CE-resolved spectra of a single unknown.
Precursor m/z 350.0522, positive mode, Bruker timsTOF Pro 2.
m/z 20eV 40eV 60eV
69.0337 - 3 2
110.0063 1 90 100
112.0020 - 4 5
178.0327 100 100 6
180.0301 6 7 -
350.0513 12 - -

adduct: [M+H]+
fragments: 178.0327 C9H8NOS+
formula: C16H15NO4S2
smiles: c1(OCc2nc(-c3cccs3)oc2C)cccc(S(C)(=O)=O)c1
